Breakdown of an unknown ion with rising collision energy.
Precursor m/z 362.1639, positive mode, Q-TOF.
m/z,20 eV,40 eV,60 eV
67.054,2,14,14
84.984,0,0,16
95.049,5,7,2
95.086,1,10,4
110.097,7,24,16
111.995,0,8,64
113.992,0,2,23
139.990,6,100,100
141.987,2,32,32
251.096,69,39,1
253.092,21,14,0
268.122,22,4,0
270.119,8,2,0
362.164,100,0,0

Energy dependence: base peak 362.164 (C19H25ClN3O2+) at low CE -> 139.990 (C6H3ClNO+) at high CE.
Adduct: [M+H]+
Fragments: 268.122 C13H19ClN3O+, 251.096 C13H16ClN2O+, 139.990 C6H3ClNO+, 111.995 C5H3ClN+, 110.097 C7H12N+, 95.086 C7H11+, 67.054 C5H7+
Formula: C19H24ClN3O2
Smiles: O=C(NC1CCCCCN(C(=O)c2ccncc2Cl)C1)C1CC12CC2
